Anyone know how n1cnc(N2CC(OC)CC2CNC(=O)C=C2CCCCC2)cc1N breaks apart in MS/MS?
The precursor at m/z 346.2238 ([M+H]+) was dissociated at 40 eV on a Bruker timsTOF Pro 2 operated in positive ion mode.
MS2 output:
79.0543 4 C6H7+
95.0859 19 C7H11+
123.0808 73 C8H11O+
135.0668 4 C6H7N4+
166.0855 3 C9H12NO2+
175.0984 14 C9H11N4+
180.1140 10 C9H14N3O+
207.1245 100 C10H15N4O+
224.1512 55 C10H18N5O+
250.1302 2 C11H16N5O2+
346.2248 3 C18H28N5O2+
Collision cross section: 192.1
